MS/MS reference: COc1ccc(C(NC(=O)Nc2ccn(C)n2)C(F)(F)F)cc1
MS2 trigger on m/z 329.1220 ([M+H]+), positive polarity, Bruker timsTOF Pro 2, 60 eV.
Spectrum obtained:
m/z (Th) | rel. int. [%] | assignment
:-: | :-: | :-:
91.0545 | 5 | C7H7+
96.0372 | 4 | 
109.0451 | 5 | 
139.0558 | 100 | 
189.0527 | 13 | C9H8F3O+
